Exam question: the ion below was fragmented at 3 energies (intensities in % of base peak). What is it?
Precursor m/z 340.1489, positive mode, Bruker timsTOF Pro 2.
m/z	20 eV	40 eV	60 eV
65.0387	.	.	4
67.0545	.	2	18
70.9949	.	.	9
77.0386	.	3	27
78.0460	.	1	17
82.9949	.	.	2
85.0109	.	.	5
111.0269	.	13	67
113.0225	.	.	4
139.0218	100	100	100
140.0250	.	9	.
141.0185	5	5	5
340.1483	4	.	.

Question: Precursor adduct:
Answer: [M+H]+
Question: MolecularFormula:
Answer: C19H21N3OS
Question: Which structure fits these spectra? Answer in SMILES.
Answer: C1CN(C(=O)c2cc(C)sc2C)CCN1Cc1ccc(C#N)cc1
